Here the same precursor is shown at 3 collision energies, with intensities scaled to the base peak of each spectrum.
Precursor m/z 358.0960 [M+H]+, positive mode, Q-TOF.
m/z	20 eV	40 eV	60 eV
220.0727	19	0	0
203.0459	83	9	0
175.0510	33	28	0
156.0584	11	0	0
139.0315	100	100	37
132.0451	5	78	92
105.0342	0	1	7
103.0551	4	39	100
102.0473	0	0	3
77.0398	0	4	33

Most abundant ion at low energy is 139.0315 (C8H8Cl+); at high energy it is 103.0551 (C8H7+).
MS2 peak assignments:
203.0459 C10H7N2O3+; 175.0510 C9H7N2O2+; 156.0584 C8H11ClN+; 139.0315 C8H8Cl+; 132.0451 C8H6NO+; 103.0551 C8H7+; 77.0398 C6H5+
Q: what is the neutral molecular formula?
C18H16ClN3O3
Chemical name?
N-[(1R)-1-(2-chlorophenyl)ethyl]-2-(2,4-dioxo-1,2,3,4-tetrahydroquinazolin-1-yl)acetamide
Connectivity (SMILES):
O=c1[nH]c(=O)n(CC(=O)NC(C)c2ccccc2Cl)c2ccccc12
